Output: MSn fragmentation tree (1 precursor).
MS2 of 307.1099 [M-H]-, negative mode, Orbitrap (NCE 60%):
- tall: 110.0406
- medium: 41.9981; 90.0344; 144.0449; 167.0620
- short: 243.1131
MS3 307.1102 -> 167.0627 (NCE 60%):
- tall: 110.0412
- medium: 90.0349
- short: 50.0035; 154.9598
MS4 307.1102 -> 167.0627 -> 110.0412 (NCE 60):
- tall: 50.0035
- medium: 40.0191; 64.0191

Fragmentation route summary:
C15H16FN2O4- -(C7H8O3)-> C8H8FN2O- -(C2H3NO)-> C6H5FN-
Q: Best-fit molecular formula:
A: C15H17FN2O4
Q: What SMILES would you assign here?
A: O=C(CN1CCCCCC1=O)Nc1ccc(F)c(C(=O)O)c1
